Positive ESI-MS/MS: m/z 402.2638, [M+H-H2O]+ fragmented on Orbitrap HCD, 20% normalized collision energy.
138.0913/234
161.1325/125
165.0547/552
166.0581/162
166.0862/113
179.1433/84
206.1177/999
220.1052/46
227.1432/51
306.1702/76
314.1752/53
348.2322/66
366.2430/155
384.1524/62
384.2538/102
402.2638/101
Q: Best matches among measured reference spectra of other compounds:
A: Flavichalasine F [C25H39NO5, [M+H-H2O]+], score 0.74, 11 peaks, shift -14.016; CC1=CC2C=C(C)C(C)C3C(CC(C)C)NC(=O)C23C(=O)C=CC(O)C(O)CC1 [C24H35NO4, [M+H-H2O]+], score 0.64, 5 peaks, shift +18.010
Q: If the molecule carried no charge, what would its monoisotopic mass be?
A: 419.2672
Q: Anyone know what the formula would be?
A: C24H37NO5
Q: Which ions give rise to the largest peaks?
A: 384.2538 C24H34NO3+; 366.2430 C24H32NO2+; 348.2322 C24H30NO+; 314.1752 C19H24NO3+; 306.1702 C17H24NO4+
Q: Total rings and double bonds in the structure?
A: 7
Q: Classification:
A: Aspochalasins
Q: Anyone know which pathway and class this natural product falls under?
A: Alkaloids > Pseudoalkaloids
Q: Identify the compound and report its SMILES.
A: O=C1CC(O)C(O)C(O)CCC(C)=CC2C=C(C)C(C)C3C(CC(C)C)NC(=O)C123
Q: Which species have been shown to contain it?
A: Aspergillus flavipes, Ericameria laricifolia
